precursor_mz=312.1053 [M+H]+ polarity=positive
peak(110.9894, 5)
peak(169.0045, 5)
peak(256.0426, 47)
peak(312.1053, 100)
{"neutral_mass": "311.0980", "candidate_formulas": "C18H17NO2S (+0.1 ppm), C12H23Cl2N3S (-3.1 ppm), C13H17F4NOS (+4.3 ppm), C13H12F3N5O (-4.4 ppm); 22 CHNOPSFCl formulas within 5 ppm", "formula": "C18H17NO2S", "fragments": "256.0426 C14H10NO2S+", "neutral_losses": "C4H8 (butene) to 256.0426", "smiles": "CCCCOC(=O)c1cc(-c2cccs2)nc2ccccc12", "instrument": "Orbitrap ID-X", "collision_energy": "NCE 20"}
